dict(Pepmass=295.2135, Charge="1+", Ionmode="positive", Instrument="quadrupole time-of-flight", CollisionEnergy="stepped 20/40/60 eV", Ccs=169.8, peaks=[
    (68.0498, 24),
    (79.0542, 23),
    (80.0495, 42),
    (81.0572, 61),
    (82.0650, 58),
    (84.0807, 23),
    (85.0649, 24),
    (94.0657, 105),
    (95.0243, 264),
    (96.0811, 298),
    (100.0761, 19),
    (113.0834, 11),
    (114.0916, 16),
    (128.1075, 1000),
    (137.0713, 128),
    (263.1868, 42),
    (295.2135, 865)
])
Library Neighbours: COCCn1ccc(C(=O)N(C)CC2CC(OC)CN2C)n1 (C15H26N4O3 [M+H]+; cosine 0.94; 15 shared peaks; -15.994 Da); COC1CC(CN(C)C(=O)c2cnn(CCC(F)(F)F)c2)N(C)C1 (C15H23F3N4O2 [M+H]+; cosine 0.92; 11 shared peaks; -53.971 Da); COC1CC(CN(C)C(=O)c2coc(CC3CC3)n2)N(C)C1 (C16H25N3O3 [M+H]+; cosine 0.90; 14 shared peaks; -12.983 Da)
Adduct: [M+H]+
Formula: C15H26N4O2
Fragments: 128.1075 C7H14NO+, 96.0811 C6H10N+, 95.0243 C4H3N2O+
Rdbe: 5
Smiles: COC1CC(CN(C)C(=O)c2ccn(C(C)C)n2)N(C)C1
